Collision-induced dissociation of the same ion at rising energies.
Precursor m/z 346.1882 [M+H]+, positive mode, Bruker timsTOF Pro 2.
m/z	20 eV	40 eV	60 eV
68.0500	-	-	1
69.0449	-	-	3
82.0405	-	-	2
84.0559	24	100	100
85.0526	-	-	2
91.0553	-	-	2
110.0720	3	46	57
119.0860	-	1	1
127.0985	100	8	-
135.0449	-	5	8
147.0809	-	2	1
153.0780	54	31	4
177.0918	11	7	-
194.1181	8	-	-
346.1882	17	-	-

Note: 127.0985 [C5H11N4+] is the top peak at low CE, replaced by 84.0559 [C3H6N3+] once the energy is high.
fragments	177.0918 C11H13O2+; 153.0780 C6H9N4O+; 127.0985 C5H11N4+; 110.0720 C5H8N3+; 84.0559 C3H6N3+
formula	C17H23N5O3
smiles	CC(NC(=O)NCC(C)(C)c1ccc2c(c1)OCO2)c1nncn1C
